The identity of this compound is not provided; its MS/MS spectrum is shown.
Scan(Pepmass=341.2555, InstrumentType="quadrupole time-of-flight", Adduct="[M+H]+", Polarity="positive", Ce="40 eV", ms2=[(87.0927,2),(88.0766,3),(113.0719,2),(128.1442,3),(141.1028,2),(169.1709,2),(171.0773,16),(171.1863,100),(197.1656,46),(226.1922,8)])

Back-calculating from [M+H]+, 341.2555 - 1.0073 yields a neutral mass of 340.2482 Da.
For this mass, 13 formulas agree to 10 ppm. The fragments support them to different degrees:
C17H32N4O3 +2.3 ppm, 100%
C15H29FN8 -5.0 ppm, 88%
C10H29FN10O2 +6.8 ppm, 89%
Scoring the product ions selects C17H32N4O3 (mass error +2.3 ppm, RDBE 4).
Assigned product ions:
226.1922 C12H24N3O+, loss of C5H9NO2
197.1656 C11H21N2O+, loss of C6H12N2O2
171.1863 C10H23N2+, loss of C7H10N2O3
171.0773 C7H11N2O3+, loss of C10H22N2
128.1442 C8H18N+, loss of C9H15N3O3
Fragment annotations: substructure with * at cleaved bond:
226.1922 *CNC(=O)N1CCN(CCC(C)(C)C)CC1
197.1656 *C(=O)N1CCN(CCC(C)(C)C)CC1
171.1863 *N1CCN(CCC(C)(C)C)CC1
171.0773 *C(=O)NCC(=O)N1CCOCC1
The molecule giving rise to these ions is CC(C)(C)CCN1CCN(C(=O)NCC(=O)N2CCOCC2)CC1 (C17H32N4O3).
